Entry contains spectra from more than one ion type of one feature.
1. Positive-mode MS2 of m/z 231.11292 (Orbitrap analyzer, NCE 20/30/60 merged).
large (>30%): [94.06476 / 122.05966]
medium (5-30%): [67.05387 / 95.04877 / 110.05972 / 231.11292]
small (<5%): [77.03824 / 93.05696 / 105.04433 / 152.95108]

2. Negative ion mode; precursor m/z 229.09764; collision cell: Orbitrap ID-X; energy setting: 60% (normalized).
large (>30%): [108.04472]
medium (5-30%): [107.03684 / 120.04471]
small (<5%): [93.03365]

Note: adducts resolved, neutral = 230.1056 from 231.11292 as [M+H]+; 230.1049 from 229.09764 as [M-H]-.
Formula: C13H14N2O2
Fragments: from the [M+H]+ precursor, 122.05966 C7H8NO+, 110.05972 C6H8NO+, 95.04877 C6H7O+, 94.06476 C6H8N+, 67.05387 C5H7+
Class: Benzene and substituted derivatives / Diphenylmethanes
Smiles: Nc1ccc(O)c(Cc2cc(N)ccc2O)c1
Name: 2,2'-Methylenebis(4-aminophenol)
